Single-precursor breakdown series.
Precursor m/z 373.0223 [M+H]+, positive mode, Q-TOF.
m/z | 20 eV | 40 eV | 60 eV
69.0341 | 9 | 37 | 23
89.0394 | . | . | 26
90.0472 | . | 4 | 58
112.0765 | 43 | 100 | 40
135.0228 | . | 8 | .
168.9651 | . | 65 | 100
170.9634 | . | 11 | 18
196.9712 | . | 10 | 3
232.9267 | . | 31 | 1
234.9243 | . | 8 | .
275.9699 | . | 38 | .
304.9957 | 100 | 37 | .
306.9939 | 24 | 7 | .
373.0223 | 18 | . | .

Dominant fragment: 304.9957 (C10H14BrN2O2S+) at low energy, 168.9651 (C7H6Br+) at high energy.
fragments	304.9957 C10H14BrN2O2S+; 275.9699 C9H11BrNO2S+; 232.9267 C7H6BrO2S+; 168.9651 C7H6Br+; 112.0765 C6H10NO+; 90.0472 C7H6+; 89.0394 C7H5+; 69.0341 C4H5O+
formula	C14H17BrN2O3S
smiles	Cc1cc(Br)ccc1S(=O)(=O)N1CCN(C(=O)C2CC2)C1
name	1-(4-bromo-2-methylbenzenesulfonyl)-3-cyclopropanecarbonylimidazolidine
